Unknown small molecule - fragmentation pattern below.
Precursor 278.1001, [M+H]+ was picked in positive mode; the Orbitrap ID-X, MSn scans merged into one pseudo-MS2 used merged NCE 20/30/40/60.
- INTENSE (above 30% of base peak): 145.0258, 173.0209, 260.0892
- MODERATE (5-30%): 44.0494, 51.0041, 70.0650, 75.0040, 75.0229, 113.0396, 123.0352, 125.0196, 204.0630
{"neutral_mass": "277.0926", "precursor_ion": "C12H15F3NO3+", "formula": "C12H14F3NO3", "smiles": "CN(CC(O)CO)C(=O)c1ccc(C(F)F)c(F)c1"}
